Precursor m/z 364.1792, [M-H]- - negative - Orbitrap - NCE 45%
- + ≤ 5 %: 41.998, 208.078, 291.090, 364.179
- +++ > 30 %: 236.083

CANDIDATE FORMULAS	C17H24FN5O3 (+0.4 ppm), C16H31NO6S (-2.0 ppm), C20H23N5O2 (+3.6 ppm), C12H24F5N5O2 (+4.0 ppm); 21 CHNOPSFCl formulas within 5 ppm
FORMULA	C20H23N5O2
PRECURSOR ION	C20H22N5O2-
NEUTRAL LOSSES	C4H11N (diethylamine) to 291.090
SMILES	CCN(CC)C(=O)N1CCc2nc3cc(-c4ccccc4)[nH]n3c(=O)c2C1
NAME	N,N-diethyl-9-oxo-2-phenyl-1,5,6,9-tetrahydropyrazolo[1,5-a]pyrido[4,3-d]pyrimidine-7(8H)-carboxamide
